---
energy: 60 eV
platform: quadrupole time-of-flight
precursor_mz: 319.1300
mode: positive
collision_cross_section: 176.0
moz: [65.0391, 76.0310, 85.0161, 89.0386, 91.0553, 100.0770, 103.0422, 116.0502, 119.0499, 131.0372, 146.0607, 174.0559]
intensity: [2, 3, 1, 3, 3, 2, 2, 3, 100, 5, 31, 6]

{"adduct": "[M+H]+", "precursor_ion": "C16H19N2O5+", "fragments": "174.0559 C10H8NO2+; 146.0607 C9H8NO+; 131.0372 C8H5NO+", "formula": "C16H18N2O5", "rdbe": "9", "groups": "carboxylic acid; amide; methoxy; benzene ring; indole; pyrrolidine", "smiles": "COc1ccc2[nH]c(C(=O)N3CCC(OC)(C(=O)O)C3)cc2c1"}
